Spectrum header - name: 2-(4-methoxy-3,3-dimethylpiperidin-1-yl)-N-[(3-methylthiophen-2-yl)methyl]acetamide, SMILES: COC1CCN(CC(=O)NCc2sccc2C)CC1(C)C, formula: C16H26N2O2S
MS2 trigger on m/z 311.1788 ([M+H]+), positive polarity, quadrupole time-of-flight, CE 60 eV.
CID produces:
67.054 7 "C5H7+"
70.995 2
77.039 16
79.054 5 "C6H7+"
81.070 7 "C6H9+"
84.081 5 "C5H10N+"
85.010 3 "C4H5S+"
100.076 4 "C5H10NO+"
111.027 100 "C6H7S+"
113.096 3 "C7H13O+"
124.112 4 "C8H14N+"
Collision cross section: 179.9
